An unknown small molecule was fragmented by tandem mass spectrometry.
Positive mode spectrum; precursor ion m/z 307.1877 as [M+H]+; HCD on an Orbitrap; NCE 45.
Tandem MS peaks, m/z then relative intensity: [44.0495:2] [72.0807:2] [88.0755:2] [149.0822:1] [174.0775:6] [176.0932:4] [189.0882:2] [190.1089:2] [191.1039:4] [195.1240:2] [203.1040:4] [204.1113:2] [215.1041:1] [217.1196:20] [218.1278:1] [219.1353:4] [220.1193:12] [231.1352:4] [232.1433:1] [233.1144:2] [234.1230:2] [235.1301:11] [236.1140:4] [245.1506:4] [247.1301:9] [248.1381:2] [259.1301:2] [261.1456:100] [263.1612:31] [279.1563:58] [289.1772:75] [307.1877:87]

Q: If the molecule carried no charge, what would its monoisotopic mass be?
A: 306.1804
Q: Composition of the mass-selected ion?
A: C14H23N6O2+
Q: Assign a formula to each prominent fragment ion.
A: 289.1772 C14H21N6O+, 279.1563 C12H19N6O2+, 263.1612 C12H19N6O+, 261.1456 C12H17N6O+, 247.1301 C11H15N6O+, 235.1301 C10H15N6O+, 220.1193 C10H14N5O+, 217.1196 C10H13N6+
Q: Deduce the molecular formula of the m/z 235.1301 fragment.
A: C10H15N6O+
Q: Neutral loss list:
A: H2O (water) to 289.1772; C2H4 (ethylene) to 279.1563; C4H9NO (morpholine) to 220.1193
Q: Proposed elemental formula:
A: C14H22N6O2
Q: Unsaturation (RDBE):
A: 7
Q: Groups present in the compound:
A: alcohol; aniline nitrogen; morpholine; pyrazole; pyrimidine
Q: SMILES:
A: CCN(CCO)c1nc(N2CCOCC2)c2cnn(C)c2n1
